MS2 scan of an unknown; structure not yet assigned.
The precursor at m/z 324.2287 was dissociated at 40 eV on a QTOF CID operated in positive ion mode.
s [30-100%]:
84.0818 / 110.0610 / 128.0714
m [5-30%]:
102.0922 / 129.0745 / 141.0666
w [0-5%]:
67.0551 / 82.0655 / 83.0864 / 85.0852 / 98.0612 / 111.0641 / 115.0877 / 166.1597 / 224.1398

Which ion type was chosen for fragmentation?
[M+H]+
Fragment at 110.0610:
C6H8NO+
Top-ranked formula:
C17H29N3O3
What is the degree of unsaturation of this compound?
5
Structure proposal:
O=C1CC(CNC(=O)N2CCC(OC3CCCCC3)CC2)CN1
